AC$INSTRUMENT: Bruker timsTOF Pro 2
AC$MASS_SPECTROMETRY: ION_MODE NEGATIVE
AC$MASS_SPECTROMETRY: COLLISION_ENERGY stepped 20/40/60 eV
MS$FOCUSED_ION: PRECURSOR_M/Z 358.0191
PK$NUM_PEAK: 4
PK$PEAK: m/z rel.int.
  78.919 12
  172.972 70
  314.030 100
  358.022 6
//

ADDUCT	[M-H]-
FORMULA	C16H14BrN3O2
FRAGMENTS	314.030 C15H13BrN3-, 172.972 C5H6BrN2-, 78.919 Br-
RDBE	11
GROUPS	carboxylic acid, benzene ring, pyridine, pyrazole, aryl bromide
SMILES	Cc1nn(Cc2cc(C(=O)O)c3ccccc3n2)c(C)c1Br
NAME	2-[(4-bromo-3,5-dimethyl-1H-pyrazol-1-yl)methyl]quinoline-4-carboxylic acid
